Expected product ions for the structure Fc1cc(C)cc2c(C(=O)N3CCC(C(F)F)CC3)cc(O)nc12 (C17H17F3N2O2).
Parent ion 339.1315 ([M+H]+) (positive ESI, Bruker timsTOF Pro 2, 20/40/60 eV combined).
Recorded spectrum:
tall (over 30%):
178.0668 [C10H9FNO+],339.1322 [C17H18F3N2O2+]
medium (5 to 30%):
134.0780 [C6H10F2N+],148.0564 [C6H8F2NO+],160.0561 [C10H7FN+]
short (up to 5%):
100.0556 [C5H7FN+],130.0663 [C6H9FNO+],133.0457 [C6H7F2O+],135.0476 [C8H6FN+],140.0502 [C7H7FNO+],150.0716 [C9H9FN+],162.0734 [C7H10F2NO+],176.0511 [C10H7FNO+],177.0585 [C10H8FNO+],204.0464 [C11H7FNO2+],206.0613 [C11H9FNO2+]
